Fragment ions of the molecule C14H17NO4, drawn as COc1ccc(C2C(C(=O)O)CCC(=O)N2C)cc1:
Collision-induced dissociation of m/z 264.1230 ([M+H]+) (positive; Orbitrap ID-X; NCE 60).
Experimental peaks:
58.028 28 C2H4NO+
91.054 82 C7H7+
107.049 16 C7H7O+
115.054 19 C9H7+
117.070 15 C9H9+
121.065 20 C8H9O+
132.057 24 C9H8O+
145.065 47 C10H9O+
147.080 55 C10H11O+
159.080 8 C11H11O+
173.060 100 C11H9O2+
